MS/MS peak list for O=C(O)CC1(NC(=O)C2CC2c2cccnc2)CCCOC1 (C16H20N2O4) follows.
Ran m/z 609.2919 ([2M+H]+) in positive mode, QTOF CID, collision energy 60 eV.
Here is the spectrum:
71.050 (7, C4H7O+), 100.077 (21, C5H10NO+), 107.048 (5), 118.065 (47, C8H8N+), 143.070 (11, C7H11O3+), 145.076 (7, C9H9N2+), 146.061 (76, C9H8NO+), 160.098 (22, C7H14NO3+), 160.101 (8, C10H12N2+), 163.086 (28, C9H11N2O+), 164.070 (6), 281.055 (13), 305.150 (100)
CCS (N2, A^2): 235.7
